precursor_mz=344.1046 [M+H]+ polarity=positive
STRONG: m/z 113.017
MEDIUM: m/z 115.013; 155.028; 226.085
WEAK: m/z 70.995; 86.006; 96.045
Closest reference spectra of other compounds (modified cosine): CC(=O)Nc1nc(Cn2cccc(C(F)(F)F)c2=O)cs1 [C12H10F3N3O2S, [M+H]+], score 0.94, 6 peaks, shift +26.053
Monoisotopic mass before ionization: 343.0966
Formula: C15H16F3N3OS
Assign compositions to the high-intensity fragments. 155.028 C6H7N2OS+; 113.017 C4H5N2S+; 86.006 C3H4NS+
Substructure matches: amide; aniline nitrogen; benzene ring; thiazole; trifluoromethyl
Proposed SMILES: C(C)(=O)Nc1nc(CNc2ccccc2CCC(F)(F)F)cs1
Instrument: Bruker timsTOF Pro 2
Which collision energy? 40 eV
CCS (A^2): 169.8
